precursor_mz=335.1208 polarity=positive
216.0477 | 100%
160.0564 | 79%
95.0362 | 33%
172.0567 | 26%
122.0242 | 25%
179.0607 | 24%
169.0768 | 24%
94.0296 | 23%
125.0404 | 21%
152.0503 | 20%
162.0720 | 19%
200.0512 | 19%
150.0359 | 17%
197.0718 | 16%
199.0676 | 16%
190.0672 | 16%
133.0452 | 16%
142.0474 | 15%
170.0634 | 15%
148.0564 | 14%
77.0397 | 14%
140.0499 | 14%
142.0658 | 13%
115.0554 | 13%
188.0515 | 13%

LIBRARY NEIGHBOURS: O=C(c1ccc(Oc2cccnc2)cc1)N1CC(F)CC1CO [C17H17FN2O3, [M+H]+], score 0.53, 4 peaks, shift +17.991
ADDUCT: [M+H]+
FORMULA: C17H16F2N2O3
PRECURSOR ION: C17H17F2N2O3+
FRAGMENTS: 179.0607 C12H7N2+, 172.0567 C8H8F2NO+, 152.0503 C8H7FNO+, 142.0474 C7H6F2N+, 95.0362 C5H5NO+
SMILES: O=C(Nc1cccc(C(F)F)c1)c1ccnc(OC2CCOC2)c1
INSTRUMENT: Bruker timsTOF Pro 2
COLLISION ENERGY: 60 eV
CCS: 177.6
